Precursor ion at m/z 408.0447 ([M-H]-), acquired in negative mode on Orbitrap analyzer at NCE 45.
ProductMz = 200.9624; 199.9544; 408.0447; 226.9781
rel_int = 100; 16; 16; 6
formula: C19H18Cl3N3O
smiles: O=c1[nH]c2cc(Cl)c(Cl)cc2n1C1CCN(Cc2ccc(Cl)cc2)CC1
